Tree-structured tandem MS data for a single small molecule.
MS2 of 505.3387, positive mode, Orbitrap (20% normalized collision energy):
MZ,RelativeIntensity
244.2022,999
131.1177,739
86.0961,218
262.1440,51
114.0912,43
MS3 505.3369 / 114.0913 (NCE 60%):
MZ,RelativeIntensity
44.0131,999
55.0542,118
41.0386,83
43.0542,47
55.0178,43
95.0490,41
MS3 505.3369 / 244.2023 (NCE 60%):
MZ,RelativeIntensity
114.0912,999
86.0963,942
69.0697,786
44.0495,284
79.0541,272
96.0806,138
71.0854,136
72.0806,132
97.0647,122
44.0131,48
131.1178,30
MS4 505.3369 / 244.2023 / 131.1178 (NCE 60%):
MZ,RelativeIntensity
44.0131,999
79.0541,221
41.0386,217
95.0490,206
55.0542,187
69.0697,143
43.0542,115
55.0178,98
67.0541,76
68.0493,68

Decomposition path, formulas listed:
C27H45N4O5+, minus C21H33N3O4 gives C6H12NO+
C27H45N4O5+, minus C15H19NO3 gives C12H26N3O2+, minus C6H11NO gives C6H15N2O+
Ionization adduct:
[M+H]+
Formula:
C27H44N4O5
What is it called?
dihexa
Q: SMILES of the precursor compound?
CCCCCC(=O)NC(Cc1ccc(O)cc1)C(=O)NC(C(=O)NCCCCCC(N)=O)C(C)CC
